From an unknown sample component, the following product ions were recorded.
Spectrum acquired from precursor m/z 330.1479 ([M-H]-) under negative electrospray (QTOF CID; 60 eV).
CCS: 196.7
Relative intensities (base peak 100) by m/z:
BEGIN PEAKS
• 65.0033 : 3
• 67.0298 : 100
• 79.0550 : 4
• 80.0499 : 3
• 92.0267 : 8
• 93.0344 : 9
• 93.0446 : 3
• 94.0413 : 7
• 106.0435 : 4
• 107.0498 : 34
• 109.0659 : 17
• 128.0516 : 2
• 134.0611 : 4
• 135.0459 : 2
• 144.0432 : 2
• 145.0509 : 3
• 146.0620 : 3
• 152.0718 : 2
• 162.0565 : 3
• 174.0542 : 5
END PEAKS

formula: C17H21N3O4
smiles: CC(C)c1occc1C(=O)N1CCC(n2cc(C(=O)O)cn2)CC1
